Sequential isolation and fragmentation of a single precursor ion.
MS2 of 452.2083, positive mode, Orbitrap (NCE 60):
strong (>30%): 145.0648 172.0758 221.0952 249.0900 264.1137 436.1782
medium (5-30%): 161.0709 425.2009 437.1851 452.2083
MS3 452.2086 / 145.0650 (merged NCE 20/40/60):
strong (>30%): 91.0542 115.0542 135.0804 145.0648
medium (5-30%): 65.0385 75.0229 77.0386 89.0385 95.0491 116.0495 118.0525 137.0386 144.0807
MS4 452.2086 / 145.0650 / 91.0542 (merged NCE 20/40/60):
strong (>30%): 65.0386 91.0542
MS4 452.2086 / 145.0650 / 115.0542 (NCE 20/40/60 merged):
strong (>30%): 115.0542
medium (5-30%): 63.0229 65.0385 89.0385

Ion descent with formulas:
C27H26N5O2+, minus C17H17N5O gives C10H9O+, minus C3H2O gives C7H7+
C27H26N5O2+, minus C17H17N5O gives C10H9O+, minus CH2O gives C9H7+
Ionized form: [M+H]+. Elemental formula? C27H25N5O2. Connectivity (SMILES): COc1ccc2c(Nc3cc(NC(=O)c4cccc(C(C)(C)C#N)c4)ccc3C)ncnc2c1.
